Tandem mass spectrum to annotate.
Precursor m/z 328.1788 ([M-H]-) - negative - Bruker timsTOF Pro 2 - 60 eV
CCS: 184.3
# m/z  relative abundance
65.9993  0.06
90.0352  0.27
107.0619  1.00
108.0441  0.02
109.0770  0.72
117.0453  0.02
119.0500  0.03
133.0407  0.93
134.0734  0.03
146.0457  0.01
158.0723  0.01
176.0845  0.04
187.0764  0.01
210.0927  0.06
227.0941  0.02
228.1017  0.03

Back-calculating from [M-H]-, 328.1788 + 1.0073 yields a neutral mass of 329.1861 Da.
Mass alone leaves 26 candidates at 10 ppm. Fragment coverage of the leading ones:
C15H28N3O3P -2.3 ppm, 96%
C17H23N5O2 +2.7 ppm, 100%
C12H24ClN9 +5.3 ppm, 99%
C12H21F2N9 -8.3 ppm, 95%
Most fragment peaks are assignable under C17H23N5O2, so it is kept (+2.7 ppm, RDBE 9).
With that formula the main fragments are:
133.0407 C7H5N2O-, loss of C10H17N3O
109.0770 C6H9N2-, loss of C11H13N3O2
107.0619 C6H7N2-, loss of C11H15N3O2
90.0352 C6H4N-, loss of C11H18N4O2
65.9993 C3NO-, loss of C14H22N4O
The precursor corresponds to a C17H23N5O2 species with structure Cc1nn(C)c(C)c1C(=O)Nc1cccc(NC(=O)NC(C)C)c1.
